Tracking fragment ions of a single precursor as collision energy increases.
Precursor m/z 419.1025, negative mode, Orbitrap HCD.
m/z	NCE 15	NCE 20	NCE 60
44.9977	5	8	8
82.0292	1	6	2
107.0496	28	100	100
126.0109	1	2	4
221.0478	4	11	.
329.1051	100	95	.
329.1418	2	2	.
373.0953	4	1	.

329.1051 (C18H18ClN2O2-) is most intense at low collision energy but is overtaken by 107.0496 (C7H7O-) at high collision energy.
{"adduct": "[M+HCOO]-", "formula": "C19H19ClN2O4", "smiles": "Cc1ccccc1OCC(=O)NCC1CN(c2cccc(Cl)c2)C(=O)O1"}
